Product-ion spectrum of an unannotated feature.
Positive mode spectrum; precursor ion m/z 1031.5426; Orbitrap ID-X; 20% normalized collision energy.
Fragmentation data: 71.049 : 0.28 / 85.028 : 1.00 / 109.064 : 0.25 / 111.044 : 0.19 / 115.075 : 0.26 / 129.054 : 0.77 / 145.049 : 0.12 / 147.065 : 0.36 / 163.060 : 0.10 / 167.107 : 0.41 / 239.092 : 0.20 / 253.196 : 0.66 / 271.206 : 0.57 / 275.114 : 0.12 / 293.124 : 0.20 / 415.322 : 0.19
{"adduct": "[M+H-H2O]+", "formula": "C51H84O22", "np_class": "Terpenoids > Steroids > Furostane steroids", "smiles": "CC(CCC1(O)OC2CC3C4CC=C5CC(OC6OC(CO)C(OC7OC(C)C(O)C(O)C7O)C(O)C6OC6OC(C)C(O)C(O)C6O)CCC5(C)C4CCC3(C)C2C1C)COC1OC(CO)C(O)C(O)C1O", "name": "Protodioscin"}
